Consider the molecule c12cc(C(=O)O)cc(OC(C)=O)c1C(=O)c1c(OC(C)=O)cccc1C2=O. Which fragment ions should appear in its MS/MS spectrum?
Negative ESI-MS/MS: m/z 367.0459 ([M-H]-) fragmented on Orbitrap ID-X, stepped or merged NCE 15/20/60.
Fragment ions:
mz 59.0133 | int 17 | ann C2H3O2-; mz 182.0364 | int 4; mz 183.0442 | int 11; mz 206.0364 | int 6 | ann C14H6O2-; mz 210.0313 | int 9; mz 211.0391 | int 3; mz 221.0235 | int 5 | ann C14H5O3-; mz 229.0496 | int 2; mz 234.0313 | int 8 | ann C15H6O3-; mz 235.0390 | int 2 | ann C15H7O3-; mz 238.0262 | int 4 | ann C14H6O4-; mz 239.0341 | int 19 | ann C14H7O4-; mz 257.0446 | int 5 | ann C14H9O5-; mz 262.0262 | int 5 | ann C16H6O4-; mz 263.0339 | int 10 | ann C16H7O4-; mz 281.0443 | int 100 | ann C16H9O5-; mz 299.0548 | int 11 | ann C16H11O6-; mz 305.0443 | int 8 | ann C18H9O5-; mz 323.0549 | int 21 | ann C18H11O6-; mz 367.0448 | int 10 | ann C19H11O8-
